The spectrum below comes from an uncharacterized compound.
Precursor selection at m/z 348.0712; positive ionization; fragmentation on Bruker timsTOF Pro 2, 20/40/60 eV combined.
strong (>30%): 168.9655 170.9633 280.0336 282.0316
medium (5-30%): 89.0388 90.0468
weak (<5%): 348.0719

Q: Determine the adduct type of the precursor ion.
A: [M+H]+
Q: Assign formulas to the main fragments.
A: 280.0336 C13H15BrNO+; 168.9655 C7H6Br+; 90.0468 C7H6+
Q: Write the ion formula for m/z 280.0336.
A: C13H15BrNO+
Q: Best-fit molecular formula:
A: C16H18BrN3O
Q: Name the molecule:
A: N-[(2-bromophenyl)methyl]-N-[2-(1H-imidazol-1-yl)ethyl]cyclopropanecarboxamide
Q: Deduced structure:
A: O=C(C1CC1)N(CCn1ccnc1)Cc1ccccc1Br
